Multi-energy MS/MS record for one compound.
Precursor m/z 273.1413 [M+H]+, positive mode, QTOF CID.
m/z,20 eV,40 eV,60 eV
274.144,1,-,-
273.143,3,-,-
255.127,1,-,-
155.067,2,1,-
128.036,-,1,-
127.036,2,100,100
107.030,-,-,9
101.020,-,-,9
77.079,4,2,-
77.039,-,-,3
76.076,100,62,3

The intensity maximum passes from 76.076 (C3H10NO+) at low energy to 127.036 (C7H5F2+) at high energy.
FRAGMENTS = 127.036 C7H5F2+, 76.076 C3H10NO+
FORMULA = C13H18F2N2O2
SMILES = CC(CO)NC(=O)NCC(C)c1ccc(F)c(F)c1
NAME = 1-[2-(3,4-difluorophenyl)propyl]-3-(1-hydroxypropan-2-yl)urea
